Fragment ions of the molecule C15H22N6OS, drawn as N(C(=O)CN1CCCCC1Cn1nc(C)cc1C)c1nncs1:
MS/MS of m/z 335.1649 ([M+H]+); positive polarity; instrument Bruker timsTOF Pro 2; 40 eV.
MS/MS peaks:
mz_array: [82.065, 98.097, 110.097, 126.092, 138.092, 206.166, 239.097]
intensity_array: [97, 74, 1000, 64, 322, 102, 73]
